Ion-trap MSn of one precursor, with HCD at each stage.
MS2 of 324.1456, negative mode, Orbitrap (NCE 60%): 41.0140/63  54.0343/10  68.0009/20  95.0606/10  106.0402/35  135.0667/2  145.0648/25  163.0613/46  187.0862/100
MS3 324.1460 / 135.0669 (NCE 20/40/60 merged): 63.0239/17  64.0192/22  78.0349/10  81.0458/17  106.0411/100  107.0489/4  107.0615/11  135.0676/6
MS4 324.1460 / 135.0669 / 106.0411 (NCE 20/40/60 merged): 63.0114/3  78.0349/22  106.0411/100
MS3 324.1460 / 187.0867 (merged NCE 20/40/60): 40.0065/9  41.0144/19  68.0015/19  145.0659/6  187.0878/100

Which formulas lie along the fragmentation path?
C17H18N5O2-, minus C11H11NO2 gives C6H7N4-, minus CH3N gives C5H4N3-
Selected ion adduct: [M-H]-. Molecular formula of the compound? C17H19N5O2. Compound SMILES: C(=O)(Cc1ccc(C)c(C)c1)Nc1nnc(-c2cc(C)nn2C)o1.
